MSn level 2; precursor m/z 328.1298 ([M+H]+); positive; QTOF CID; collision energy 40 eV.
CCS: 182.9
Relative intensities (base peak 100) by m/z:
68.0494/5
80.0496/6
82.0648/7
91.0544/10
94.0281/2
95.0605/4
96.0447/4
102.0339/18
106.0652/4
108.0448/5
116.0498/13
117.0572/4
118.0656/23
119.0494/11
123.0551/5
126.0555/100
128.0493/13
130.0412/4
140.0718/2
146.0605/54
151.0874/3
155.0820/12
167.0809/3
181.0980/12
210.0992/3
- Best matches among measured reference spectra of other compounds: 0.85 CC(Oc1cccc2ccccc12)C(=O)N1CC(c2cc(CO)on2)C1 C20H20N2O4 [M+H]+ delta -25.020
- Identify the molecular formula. C17H17N3O4
- Formula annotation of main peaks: 181.0980 C9H13N2O2+; 155.0820 C7H11N2O2+; 146.0605 C9H8NO+; 128.0493 C9H6N+; 126.0555 C6H8NO2+; 118.0656 C8H8N+; 116.0498 C8H6N+; 102.0339 C7H4N+
- Molecular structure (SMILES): CC(Oc1ccc(C#N)cc1)C(=O)N1CC(c2cc(CO)on2)C1
- Known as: 4-[(1-{3-[5-(hydroxymethyl)-1,2-oxazol-3-yl]azetidin-1-yl}-1-oxopropan-2-yl)oxy]benzonitrile
